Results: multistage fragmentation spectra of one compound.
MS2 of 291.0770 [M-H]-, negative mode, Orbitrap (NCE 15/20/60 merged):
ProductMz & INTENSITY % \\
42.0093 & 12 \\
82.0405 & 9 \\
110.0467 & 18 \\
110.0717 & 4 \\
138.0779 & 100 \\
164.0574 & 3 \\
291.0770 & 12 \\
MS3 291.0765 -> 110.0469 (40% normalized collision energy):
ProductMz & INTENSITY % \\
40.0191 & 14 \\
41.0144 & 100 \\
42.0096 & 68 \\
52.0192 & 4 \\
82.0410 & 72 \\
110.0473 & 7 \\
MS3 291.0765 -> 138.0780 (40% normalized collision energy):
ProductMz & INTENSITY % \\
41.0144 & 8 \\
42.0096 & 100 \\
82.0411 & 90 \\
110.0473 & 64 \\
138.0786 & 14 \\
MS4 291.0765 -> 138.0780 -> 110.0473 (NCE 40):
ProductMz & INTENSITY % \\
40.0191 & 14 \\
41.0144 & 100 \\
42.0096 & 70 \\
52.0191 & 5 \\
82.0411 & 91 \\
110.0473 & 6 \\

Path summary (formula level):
C12H12ClN6O- -(C9H8ClNO)-> C3H4N5-
C12H12ClN6O- -(C7H4ClNO)-> C5H8N5- -(C2H4)-> C3H4N5-
1. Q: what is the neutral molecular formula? C12H13ClN6O
2. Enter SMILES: O=C(Nc1cccc(Cl)c1)NC1(c2nn[nH]n2)CCC1
